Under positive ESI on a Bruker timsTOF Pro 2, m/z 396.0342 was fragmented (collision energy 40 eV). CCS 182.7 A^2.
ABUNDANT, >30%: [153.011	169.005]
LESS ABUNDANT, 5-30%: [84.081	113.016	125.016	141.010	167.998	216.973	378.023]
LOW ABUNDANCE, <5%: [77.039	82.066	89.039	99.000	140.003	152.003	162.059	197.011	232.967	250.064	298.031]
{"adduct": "[M+H]+", "candidate_formulas": "C20H8ClF2N3O2 (-1.0 ppm), C14H18ClNO6S2 (+1.3 ppm), C22H12Cl2FNO (-2.7 ppm), C11H10FN3O12 (+5.2 ppm), C12H9ClF3N5O5 (+6.3 ppm); 200 CHNOPSFCl formulas within 10 ppm", "formula": "C14H18ClNO6S2", "precursor_ion": "C14H19ClNO6S2+", "fragments": "216.973 C8H6ClO3S+, 169.005 C8H6ClO2+, 153.011 C8H6ClO+", "diagnostic_ions": "125.016 = chlorobenzyl", "smiles": "Cc1c(Cl)cc(S(=O)(=O)N2CCC(CS(C)(=O)=O)C2)cc1C(=O)O"}
